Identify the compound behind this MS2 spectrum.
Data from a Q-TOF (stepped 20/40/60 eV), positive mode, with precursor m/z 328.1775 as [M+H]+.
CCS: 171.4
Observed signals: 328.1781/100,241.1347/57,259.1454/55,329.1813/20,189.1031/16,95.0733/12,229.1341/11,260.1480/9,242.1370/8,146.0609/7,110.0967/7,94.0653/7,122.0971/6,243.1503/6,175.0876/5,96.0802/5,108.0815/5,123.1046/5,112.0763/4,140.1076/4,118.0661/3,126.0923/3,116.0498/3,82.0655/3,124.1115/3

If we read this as [M+H]+, the neutral should be 328.1775 - 1.0073 = 327.1702 Da.
Of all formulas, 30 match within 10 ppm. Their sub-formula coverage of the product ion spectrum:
C9H23ClFN9O +1.3 ppm, 74%
C14H22FN5O3 -1.4 ppm, 82%
C17H21N5O2 +2.1 ppm, 83%
C12H22ClN9 +4.8 ppm, 79%
The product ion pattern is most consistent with C17H21N5O2 (mass error +2.1 ppm, RDBE 10).
Which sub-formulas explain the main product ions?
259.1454 C15H19N2O2+, loss of C2H3N3
241.1347 C15H17N2O+, loss of C2H5N3O
229.1341 C14H17N2O+, loss of C3H5N3O
189.1031 C11H13N2O+, loss of C6H9N3O
146.0609 C9H8NO+, loss of C8H14N4O
110.0967 C7H12N+, loss of C10H10N4O2
95.0733 C6H9N+, loss of C11H13N4O2
Cleavage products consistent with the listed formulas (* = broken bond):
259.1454 *CC1(O)CCCN(CCOc2cccc(C#N)c2)C1
241.1347 *CC1(*)CCCN(CCOc2cccc(C#N)c2)C1
229.1341 *C1(*)CCCN(CCOc2cccc(C#N)c2)C1
146.0609 *CCOc1cccc(C#N)c1
Structure: c1(OCCN2CCCC(O)(Cn3ccnn3)C2)cccc(C#N)c1 (C17H21N5O2).
